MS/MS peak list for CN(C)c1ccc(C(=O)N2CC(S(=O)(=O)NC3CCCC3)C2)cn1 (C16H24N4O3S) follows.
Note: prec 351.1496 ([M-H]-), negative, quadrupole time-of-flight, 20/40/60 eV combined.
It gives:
>30%: 287.1884 351.1500. 5-30%: 64.9705 121.0771 148.0437 164.0823. <5%: 63.9630.
